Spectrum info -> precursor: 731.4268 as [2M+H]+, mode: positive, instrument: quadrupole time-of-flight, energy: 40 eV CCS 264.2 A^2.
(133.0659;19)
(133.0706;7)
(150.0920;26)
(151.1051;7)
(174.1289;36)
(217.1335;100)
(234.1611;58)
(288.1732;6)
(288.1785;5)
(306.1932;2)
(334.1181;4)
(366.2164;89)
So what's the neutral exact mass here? 365.2103. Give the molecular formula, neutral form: C22H27N3O2. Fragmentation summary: 366.2164 C22H28N3O2+; 234.1611 C13H20N3O+; 217.1335 C13H17N2O+. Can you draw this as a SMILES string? CC(NC(=O)NC1c2ccccc2CC1O)c1cccc(N2CCCC2)c1.
